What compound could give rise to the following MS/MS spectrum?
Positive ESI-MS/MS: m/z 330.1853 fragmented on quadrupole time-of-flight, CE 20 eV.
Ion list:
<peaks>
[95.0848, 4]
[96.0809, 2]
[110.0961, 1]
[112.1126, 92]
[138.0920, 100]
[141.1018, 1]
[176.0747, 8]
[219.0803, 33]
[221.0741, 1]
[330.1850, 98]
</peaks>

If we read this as [M+H]+, the neutral should be 330.1853 - 1.0073 = 329.1780 Da.
Taking C15H27N3O3S from the 32 candidates at 10 ppm (+2.2 ppm error, RDBE 4).
Diagnostic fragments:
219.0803 C8H15N2O3S+, loss of C7H13N
176.0747 C7H14NO2S+, loss of C8H14N2O
138.0920 C8H12NO+, loss of C7H16N2O2S
112.1126 C7H14N+, loss of C8H14N2O3S
95.0848 C7H11+, loss of C8H17N3O3S
Fragment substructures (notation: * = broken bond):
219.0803 *C(=O)NCC1CCN(S(C)(=O)=O)CC1
176.0747 *CC1CCN(S(C)(=O)=O)CC1
138.0920 *C(=O)N1CCC(C=C)CC1
112.1126 *N1CCC(C=C)CC1
Identity: 4-ethenyl-N-[(1-methanesulfonylpiperidin-4-yl)methyl]piperidine-1-carboxamide, C15H27N3O3S, structure C=CC1CCN(C(=O)NCC2CCN(S(C)(=O)=O)CC2)CC1.
Exact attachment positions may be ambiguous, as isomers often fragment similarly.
